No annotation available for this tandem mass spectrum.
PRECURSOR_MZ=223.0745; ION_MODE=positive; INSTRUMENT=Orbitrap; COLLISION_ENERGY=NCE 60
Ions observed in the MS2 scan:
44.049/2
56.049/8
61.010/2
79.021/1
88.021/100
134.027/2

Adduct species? [M+H]+
Formula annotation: C7H14N2O4S
What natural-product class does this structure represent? Amino acids and Peptides / Small peptides
Structure, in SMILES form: OC(=O)C(N)CSCCC(N)C(=O)O
Chemical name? L-cystathionine
